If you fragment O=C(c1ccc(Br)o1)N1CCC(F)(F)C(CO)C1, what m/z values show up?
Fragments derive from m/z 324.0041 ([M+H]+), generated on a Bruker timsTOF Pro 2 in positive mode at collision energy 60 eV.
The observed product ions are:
strong (>30%): 116.9340 [C3H2Br+] 172.9237 [C5H2BrO2+]
medium (5-30%): 144.9292
weak (<5%): 66.0107
